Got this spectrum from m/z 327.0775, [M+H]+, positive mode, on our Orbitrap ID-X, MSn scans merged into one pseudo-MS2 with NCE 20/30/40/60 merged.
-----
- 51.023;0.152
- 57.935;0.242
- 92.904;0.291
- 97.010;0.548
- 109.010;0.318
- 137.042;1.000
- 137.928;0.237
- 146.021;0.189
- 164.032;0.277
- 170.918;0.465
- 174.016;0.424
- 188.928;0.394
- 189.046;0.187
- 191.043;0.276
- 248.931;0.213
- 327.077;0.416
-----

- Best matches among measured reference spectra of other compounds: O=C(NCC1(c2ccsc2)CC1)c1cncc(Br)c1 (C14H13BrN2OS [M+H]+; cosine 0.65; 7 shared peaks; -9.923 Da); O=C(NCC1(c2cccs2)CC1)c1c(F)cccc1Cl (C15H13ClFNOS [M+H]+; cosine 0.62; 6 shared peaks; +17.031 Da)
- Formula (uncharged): C15H13F3N2OS
- Precursor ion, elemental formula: C15H14F3N2OS+
- Interpreted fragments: 191.043 C7H6F3N2O+, 174.016 C7H3F3NO+, 137.042 C8H9S+, 109.010 C6H5S+, 97.010 C5H5S+
- Which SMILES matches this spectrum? O=C(NCC1(c2ccsc2)CC1)c1ccc(C(F)(F)F)nc1
